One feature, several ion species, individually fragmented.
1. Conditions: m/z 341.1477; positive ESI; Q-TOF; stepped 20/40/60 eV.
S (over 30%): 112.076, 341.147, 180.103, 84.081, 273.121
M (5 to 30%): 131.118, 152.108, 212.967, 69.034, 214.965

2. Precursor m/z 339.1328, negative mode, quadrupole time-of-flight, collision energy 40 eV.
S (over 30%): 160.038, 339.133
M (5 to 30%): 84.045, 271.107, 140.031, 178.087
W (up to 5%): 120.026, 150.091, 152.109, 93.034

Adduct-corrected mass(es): 340.1404 from 341.1477 as [M+H]+; 340.1401 from 339.1328 as [M-H]-.
Formula	C17H19F3N2O2
Fragments	from the [M+H]+ precursor, 273.121 C13H16F3N2O+; 180.103 C10H14NO2+; 112.076 C6H10NO+; 84.081 C5H10N+; 69.034 C4H5O+
Name	1-cyclopropanecarbonyl-N-[2-(trifluoromethyl)phenyl]piperidine-4-carboxamide
Smiles	O=C(Nc1ccccc1C(F)(F)F)C1CCN(C(=O)C2CC2)CC1
